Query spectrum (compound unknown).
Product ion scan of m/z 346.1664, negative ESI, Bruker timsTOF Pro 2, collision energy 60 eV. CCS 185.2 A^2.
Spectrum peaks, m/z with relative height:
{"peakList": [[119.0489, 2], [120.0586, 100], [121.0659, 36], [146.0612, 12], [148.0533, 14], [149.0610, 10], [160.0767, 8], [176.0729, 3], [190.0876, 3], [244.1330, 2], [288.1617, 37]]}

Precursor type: [M-H]-
Which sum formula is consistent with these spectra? C19H25NO5
Which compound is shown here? 2-[2,6-dimethyl-4-(octahydro-2H-1,4-benzoxazine-4-carbonyl)phenoxy]acetic acid
Write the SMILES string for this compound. Cc1cc(C(=O)N2CCOC3CCCCC32)cc(C)c1OCC(=O)O
